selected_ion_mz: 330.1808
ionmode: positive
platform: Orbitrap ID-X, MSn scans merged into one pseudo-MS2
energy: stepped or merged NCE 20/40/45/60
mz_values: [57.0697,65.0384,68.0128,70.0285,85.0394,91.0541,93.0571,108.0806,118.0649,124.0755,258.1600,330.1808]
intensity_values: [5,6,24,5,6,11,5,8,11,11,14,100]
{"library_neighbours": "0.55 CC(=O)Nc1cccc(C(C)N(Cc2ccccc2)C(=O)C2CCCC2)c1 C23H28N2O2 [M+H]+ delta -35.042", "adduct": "[M+H]+", "formula": "C18H23N3O3", "fragments": "258.1600 C15H20N3O+, 91.0541 C7H7+, 57.0697 C4H9+", "groups": "ester; benzene ring", "smiles": "CCCCNc1cc(=O)n(-c2ccccc2C)nc1C(=O)OCC"}
